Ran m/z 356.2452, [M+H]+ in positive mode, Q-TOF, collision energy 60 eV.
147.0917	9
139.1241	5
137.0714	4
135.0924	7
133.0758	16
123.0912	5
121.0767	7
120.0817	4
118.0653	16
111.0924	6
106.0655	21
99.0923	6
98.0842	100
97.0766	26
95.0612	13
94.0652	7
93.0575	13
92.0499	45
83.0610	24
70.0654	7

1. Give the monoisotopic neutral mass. 355.2372
2. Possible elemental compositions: C20H29N5O (+2.0 ppm), C15H29F4N5 (+5.7 ppm), C19H33NO5 (+5.8 ppm); 18 CHNOPSFCl formulas within 10 ppm
3. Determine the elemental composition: C20H29N5O
4. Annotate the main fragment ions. 98.0842 C5H10N2+; 97.0766 C5H9N2+; 92.0499 C6H6N+
5. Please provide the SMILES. Cn1nccc1C1OCCCC1CN1CCN(Cc2ccccn2)CC1
